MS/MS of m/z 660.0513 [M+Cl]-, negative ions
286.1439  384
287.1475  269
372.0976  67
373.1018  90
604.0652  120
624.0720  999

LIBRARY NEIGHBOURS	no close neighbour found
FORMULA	C26H17ClF9N3O3
PRECURSOR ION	C26H17Cl2F9N3O3-
FRAGMENTS	624.0720 C26H16ClF9N3O3-; 604.0652 C26H15ClF8N3O3-
NEUTRAL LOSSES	ClH (hydrogen chloride) to 624.0720
CLASS	Benzenoids > Naphthalenes > Naphthalenecarboxylic acids and derivatives
NAME	Afoxolaner
SMILES	N(CC(=O)NCC(F)(F)F)C(=O)c1ccc(C2=NOC(c3cc(Cl)cc(C(F)(F)F)c3)(C(F)(F)F)C2)c2ccccc12
INSTRUMENT	Orbitrap ID-X
COLLISION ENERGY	NCE 20%
